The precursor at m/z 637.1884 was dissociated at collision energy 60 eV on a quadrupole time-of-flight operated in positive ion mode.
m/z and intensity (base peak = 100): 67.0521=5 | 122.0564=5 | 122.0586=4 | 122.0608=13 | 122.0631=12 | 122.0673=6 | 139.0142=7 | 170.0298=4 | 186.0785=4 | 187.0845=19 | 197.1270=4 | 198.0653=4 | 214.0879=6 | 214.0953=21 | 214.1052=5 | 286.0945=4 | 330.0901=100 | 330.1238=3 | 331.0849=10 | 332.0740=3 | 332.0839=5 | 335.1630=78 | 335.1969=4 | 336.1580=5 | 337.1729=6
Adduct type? [2M+Na]+. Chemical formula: C14H17N3O3S. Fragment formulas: 187.0845 C9H12N2NaO+, 122.0608 C7H8NO+. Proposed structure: Cc1nc(C(C)NC(=O)c2ccn(C)c2C)sc1C(=O)O.
